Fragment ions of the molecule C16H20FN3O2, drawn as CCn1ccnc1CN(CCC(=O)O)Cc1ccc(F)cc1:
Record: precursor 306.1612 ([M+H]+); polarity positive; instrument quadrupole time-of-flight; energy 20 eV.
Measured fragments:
n;m/z;intensity;annotation
1;109.077;100;
2;306.162;30;C16H21FN3O2+
3;210.093;9;C11H13FNO2+
4;109.045;5;C7H6F+
5;234.141;3;C13H17FN3+
6;205.114;2;
